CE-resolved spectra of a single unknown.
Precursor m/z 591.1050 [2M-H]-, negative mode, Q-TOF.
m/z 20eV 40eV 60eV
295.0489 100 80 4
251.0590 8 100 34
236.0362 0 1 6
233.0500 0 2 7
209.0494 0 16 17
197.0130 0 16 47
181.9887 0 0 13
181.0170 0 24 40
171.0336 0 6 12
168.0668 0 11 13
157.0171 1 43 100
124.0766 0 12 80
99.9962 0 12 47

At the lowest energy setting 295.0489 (C13H12ClN2O4-) is the base peak; at the highest, 157.0171 (C6H6ClN2O-) is.
1. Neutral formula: C13H13ClN2O4
2. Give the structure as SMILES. N(C)(Cc1cc(C(=O)O)c(C)o1)C(=O)c1cc(Cl)c[nH]1
